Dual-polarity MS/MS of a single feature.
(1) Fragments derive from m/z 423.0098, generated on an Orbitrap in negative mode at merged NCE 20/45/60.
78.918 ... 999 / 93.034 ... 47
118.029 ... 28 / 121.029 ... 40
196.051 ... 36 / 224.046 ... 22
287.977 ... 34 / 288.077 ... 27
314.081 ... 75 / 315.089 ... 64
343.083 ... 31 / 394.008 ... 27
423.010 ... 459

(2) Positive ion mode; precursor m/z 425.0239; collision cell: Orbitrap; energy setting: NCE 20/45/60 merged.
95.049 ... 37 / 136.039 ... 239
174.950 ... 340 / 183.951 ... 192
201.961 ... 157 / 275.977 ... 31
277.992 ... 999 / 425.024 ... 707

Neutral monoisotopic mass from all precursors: 424.0171 from 423.0098 as [M-H]-; 424.0166 from 425.0239 as [M+H]+.
Formula: C19H13BrN4O3
Fragments: from the [M+H]+ precursor, 136.039 C7H6NO2+; 95.049 C6H7O+
Smiles: Oc1cccc(-c2nc3cnc(Br)cn3c2Nc2ccc3c(c2)OCO3)c1
Name: 3-{3-[(2H-1,3-BENZODIOXOL-5-YL)AMINO]-6-BROMOIMIDAZO[1,2-A]PYRAZIN-2-YL}PHENOL
